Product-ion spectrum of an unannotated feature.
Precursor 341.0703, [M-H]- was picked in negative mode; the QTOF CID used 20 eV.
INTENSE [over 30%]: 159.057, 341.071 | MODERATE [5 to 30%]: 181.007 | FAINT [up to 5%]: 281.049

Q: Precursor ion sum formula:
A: C18H14ClN2O3-
Q: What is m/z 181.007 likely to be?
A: C9H6ClO2-
Q: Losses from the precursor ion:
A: C2H4O2 (acetic acid) to 281.049
Q: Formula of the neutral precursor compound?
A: C18H15ClN2O3
Q: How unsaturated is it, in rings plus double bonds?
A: 12
Q: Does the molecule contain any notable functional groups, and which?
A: carboxylic acid; amide; benzene ring; indole; aryl chloride
Q: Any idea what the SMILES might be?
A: O=C(O)CC(NC(=O)c1cccc2[nH]ccc12)c1cccc(Cl)c1
